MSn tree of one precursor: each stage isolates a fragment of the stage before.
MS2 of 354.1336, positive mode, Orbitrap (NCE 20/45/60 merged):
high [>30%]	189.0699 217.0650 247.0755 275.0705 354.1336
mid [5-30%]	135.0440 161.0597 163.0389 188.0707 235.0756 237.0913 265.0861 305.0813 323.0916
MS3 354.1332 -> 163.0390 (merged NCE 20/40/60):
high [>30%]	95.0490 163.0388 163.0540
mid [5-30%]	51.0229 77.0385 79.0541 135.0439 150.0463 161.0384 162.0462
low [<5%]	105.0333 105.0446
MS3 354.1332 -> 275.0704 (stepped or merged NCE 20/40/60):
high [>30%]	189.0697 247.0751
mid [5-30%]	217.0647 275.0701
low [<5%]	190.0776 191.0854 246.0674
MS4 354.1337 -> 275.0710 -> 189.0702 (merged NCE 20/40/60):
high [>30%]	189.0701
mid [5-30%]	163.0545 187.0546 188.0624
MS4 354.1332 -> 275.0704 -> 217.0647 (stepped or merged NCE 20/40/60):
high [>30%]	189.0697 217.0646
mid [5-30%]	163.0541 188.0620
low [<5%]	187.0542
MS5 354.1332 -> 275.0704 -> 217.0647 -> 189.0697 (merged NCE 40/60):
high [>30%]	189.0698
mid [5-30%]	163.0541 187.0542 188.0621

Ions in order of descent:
C20H20NO5+ -(C11H13NO2)-> C9H7O3+
C20H20NO5+ -(C2H9NO2)-> C18H11O3+ -(C2H2O2)-> C16H9O+ -(CO)-> C15H9+
Q: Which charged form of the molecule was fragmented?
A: [M+H]+
Q: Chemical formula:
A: C20H19NO5
Q: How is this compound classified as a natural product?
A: Alkaloids > Tyrosine alkaloids > Isoquinoline alkaloids
Q: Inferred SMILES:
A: CN1Cc2c(ccc3c2OCO3)C2C(O)Cc3cc4c(cc3C21)OCO4
Q: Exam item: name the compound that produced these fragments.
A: Chelidonine
